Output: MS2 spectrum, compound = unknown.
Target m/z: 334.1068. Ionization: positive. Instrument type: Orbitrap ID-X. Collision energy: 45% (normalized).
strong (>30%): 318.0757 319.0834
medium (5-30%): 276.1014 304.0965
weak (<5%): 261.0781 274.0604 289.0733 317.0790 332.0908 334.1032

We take [M+H]+, so the intact neutral weighs 334.1068 - 1.0073 = 333.0995 Da.
We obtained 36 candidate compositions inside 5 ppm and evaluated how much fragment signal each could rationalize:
C10H13F2N7O4 -0.6 ppm, 98%
C12H16F5NO4 -1.3 ppm, 98%
C20H15NO4 -1.8 ppm, 98%
Parsimony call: C20H15NO4 (-1.8 ppm, RDBE 14) beats C10H13F2N7O4, which covers the fragments equally but needs more heteroatom kinds.
Formulas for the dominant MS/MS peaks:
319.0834 C19H13NO4+, loss of a methyl radical (CH3)
318.0757 C19H12NO4+, loss of CH4
304.0965 C19H14NO3+, loss of formaldehyde (CH2O)
276.1014 C18H14NO2+, loss of C2H2O2
Substructures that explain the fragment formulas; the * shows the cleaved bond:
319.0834 *N1Cc2c(ccc3c2OCO3)-c2ccc3cc4c(cc3c21)OCO4
318.0757 *N1Cc2c(ccc3c2OCO3)-c2ccc3cc4c(cc3c21)OCO4
Verdict: Dihydrosanguinarine, formula C20H15NO4, SMILES CN1Cc2c(ccc3c2OCO3)-c2ccc3cc4c(cc3c21)OCO4.
Natural-product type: Alkaloids > Tyrosine alkaloids > Isoquinoline alkaloids
Source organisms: Chelidonium majus, Papaver somniferum and others
